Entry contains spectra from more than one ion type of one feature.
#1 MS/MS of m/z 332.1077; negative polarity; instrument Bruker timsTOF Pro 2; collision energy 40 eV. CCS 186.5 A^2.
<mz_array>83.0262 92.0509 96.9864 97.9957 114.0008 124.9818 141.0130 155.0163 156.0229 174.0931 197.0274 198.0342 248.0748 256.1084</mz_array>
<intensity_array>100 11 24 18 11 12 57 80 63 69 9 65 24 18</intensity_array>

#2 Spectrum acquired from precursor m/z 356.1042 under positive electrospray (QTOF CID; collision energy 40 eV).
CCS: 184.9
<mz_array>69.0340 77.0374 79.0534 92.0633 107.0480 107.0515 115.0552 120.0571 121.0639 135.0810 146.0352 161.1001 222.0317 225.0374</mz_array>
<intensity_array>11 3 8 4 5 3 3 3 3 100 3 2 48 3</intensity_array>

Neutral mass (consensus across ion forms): 333.1150 from 332.1077 as [M-H]-, 333.1150 from 356.1042 as [M+Na]+
FORMULA	C16H19N3O3S
FRAGMENTS	from the [M+Na]+ precursor, 135.0810 C9H11O+; 107.0480 C7H7O+; 92.0633 C7H8+; 79.0534 C6H7+; 69.0340 C4H5O+
SMILES	CC(=O)Nc1nc(C(=O)N(C)Cc2ccc(C3CC3C)o2)cs1
